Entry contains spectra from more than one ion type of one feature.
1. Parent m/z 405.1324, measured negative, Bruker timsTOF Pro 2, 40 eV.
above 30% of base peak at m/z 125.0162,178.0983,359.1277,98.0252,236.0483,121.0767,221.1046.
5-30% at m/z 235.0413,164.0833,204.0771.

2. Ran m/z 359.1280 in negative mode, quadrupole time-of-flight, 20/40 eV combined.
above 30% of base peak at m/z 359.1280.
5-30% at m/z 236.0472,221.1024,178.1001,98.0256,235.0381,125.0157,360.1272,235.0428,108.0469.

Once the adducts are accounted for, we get 360.1342 from 405.1324 as [M+HCOO]-; 360.1353 from 359.1280 as [M-H]-.
Q: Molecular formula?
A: C18H21ClN4O2
Q: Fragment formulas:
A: from the [M-H]- precursor, 221.1024 C10H13N4O2-; 125.0157 C7H6Cl-; 108.0469 C6H6NO-; 98.0256 C4H4NO2-
Q: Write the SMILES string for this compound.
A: CN1C(=O)CC(C(=O)NCCc2cccc(Cl)c2)C1c1cnn(C)c1
